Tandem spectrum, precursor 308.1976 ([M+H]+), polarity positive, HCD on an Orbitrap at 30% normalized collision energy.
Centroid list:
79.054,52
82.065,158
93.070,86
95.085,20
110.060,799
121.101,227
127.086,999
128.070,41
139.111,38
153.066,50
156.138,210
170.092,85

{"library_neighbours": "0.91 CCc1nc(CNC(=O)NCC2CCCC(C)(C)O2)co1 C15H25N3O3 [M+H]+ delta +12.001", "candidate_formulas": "C9H25N9OS (+0.2 ppm), C13H26FN3O4 (-1.3 ppm), C16H25N3O3 (+2.4 ppm), C14H30NO4P (-3.0 ppm), C14H27F2N3S (+3.1 ppm); 6 CHNOPSFCl formulas within 5 ppm", "formula": "C16H25N3O3", "fragments": "127.086 C6H11N2O+, 121.101 C9H13+, 110.060 C6H8NO+", "smiles": "CCc1nc(CNC(=O)NC2CCOC23CCCCC3)co1"}
